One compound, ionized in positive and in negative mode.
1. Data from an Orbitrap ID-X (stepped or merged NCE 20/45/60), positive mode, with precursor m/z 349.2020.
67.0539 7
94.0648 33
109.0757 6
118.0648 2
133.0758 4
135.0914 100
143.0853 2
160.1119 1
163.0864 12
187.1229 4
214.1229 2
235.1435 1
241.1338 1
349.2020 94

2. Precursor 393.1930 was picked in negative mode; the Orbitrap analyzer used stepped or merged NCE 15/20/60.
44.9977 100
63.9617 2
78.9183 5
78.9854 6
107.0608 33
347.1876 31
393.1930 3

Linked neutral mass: 348.1947 from 349.2020 as [M+H]+, 348.1948 from 393.1930 as [M+HCOO]-
formula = C21H24N4O
fragments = from the [M+HCOO]- precursor, 347.1876 C21H23N4O-, 107.0608 C6H7N2-
smiles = Cc1nc2c([nH]1)CC(C(=O)N1CCC(C#N)(c3ccccc3)CC1)CC2
